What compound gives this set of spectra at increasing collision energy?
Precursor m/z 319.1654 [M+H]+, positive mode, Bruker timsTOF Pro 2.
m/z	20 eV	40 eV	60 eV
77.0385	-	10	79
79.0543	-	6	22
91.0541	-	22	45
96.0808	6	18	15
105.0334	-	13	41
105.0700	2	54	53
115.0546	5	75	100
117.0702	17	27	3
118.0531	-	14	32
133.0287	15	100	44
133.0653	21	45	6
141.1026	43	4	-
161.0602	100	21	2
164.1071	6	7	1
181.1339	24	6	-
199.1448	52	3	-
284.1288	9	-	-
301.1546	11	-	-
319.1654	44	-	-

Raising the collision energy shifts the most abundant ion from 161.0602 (C10H9O2+) to 115.0546 (C9H7+).
1. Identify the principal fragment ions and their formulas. 301.1546 C17H21N2O3+, 161.0602 C10H9O2+, 141.1026 C7H13N2O+, 133.0653 C9H9O+, 133.0287 C8H5O2+, 117.0702 C9H9+, 115.0546 C9H7+, 105.0700 C8H9+
2. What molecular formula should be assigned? C17H22N2O4
3. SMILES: NC(=O)CC1(O)CCCN(C(=O)c2ccccc2OC2CC2)C1
4. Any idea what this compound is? 2-[1-(2-cyclopropoxybenzoyl)-3-hydroxypiperidin-3-yl]acetamide
